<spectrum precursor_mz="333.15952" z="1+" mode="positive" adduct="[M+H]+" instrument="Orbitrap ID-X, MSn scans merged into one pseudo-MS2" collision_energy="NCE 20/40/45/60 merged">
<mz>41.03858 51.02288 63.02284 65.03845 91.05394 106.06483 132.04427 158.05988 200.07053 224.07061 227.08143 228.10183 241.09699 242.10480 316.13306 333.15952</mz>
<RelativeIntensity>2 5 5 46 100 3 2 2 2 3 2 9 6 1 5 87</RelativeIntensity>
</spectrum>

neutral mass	332.1525
precursor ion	C21H21N2O2+
neutral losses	H3N (ammonia) to 316.13306, C7H8 (toluene) to 241.09699
formula	C21H20N2O2
smiles	O=c1c(C(C)=NCc2ccccc2)c(O)c2cccc3c2n1CCC3
